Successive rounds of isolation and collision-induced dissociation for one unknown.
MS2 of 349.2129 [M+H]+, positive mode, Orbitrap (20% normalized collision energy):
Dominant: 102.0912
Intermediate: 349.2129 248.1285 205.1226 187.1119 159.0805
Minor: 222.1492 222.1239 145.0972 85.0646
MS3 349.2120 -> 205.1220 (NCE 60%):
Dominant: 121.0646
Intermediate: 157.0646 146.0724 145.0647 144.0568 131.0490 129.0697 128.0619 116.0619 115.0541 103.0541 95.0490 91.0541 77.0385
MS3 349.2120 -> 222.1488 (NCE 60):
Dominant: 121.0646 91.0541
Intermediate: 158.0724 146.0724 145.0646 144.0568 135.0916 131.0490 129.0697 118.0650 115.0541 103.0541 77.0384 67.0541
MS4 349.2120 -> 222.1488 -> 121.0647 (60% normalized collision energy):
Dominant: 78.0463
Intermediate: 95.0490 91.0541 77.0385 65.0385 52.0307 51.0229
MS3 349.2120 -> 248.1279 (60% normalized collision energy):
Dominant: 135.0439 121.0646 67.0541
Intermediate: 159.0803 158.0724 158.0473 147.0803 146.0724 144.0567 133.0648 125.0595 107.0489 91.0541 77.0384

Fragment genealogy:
C19H29N2O4+ -(C6H12N2O2)-> C13H17O2+
C19H29N2O4+ -(C6H9NO2)-> C13H20NO2+ -(C5H11NO)-> C8H9O+
C19H29N2O4+ -(C5H11NO)-> C14H18NO3+
1. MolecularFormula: C19H28N2O4
2. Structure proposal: COc1ccc(C2(CNC(=O)NC3CCOCC3)CCOCC2)cc1
